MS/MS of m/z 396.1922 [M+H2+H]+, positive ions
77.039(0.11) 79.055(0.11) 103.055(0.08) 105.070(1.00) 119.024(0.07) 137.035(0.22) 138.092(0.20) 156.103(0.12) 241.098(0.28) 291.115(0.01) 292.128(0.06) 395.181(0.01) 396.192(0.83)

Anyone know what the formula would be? C22H23N3O4
Precursor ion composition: C22H26N3O4+
Structure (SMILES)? c1cc(OCCc2ccccc2)ncc1NC(=O)N1CCOC(c2ccco2)C1
MS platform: Bruker timsTOF Pro 2
Which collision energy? 20/40/60 eV combined
Collision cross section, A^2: 200.4
